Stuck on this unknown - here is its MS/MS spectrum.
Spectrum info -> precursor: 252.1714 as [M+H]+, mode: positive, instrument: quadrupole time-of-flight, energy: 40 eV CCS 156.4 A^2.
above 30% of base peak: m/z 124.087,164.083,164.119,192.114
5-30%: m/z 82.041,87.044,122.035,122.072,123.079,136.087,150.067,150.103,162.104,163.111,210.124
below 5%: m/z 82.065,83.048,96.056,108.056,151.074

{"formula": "C13H21N3O2", "smiles": "CC(C)OC1(c2nnc3n2CCCC3)CCOC1", "name": "3-[3-(propan-2-yloxy)oxolan-3-yl]-5H,6H,7H,8H-[1,2,4]triazolo[4,3-a]pyridine"}
